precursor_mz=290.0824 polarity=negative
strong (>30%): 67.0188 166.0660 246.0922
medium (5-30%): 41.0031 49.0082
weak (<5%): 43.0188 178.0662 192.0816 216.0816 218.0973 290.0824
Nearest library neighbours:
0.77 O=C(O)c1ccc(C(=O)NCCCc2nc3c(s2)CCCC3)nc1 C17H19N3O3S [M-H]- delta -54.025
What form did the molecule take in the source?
[M-H]-
Candidate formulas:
C18H13NO3 (+0.5 ppm), C10H15ClFN5O2 (-0.5 ppm), C10H14F5NO3 (+1.0 ppm), C9H19ClFNO6 (+4.1 ppm), C8H19FNO7P (+4.7 ppm); 21 CHNOPSFCl formulas within 5 ppm
Assigned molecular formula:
C18H13NO3
Observed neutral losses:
CO2 (carbon dioxide) to 246.0922
Candidate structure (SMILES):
O=C(O)c1c2c(nc3ccccc13)C(=Cc1ccco1)CC2
Which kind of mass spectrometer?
Orbitrap ID-X, MSn scans merged into one pseudo-MS2
CE:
NCE 20/30/40/60 merged
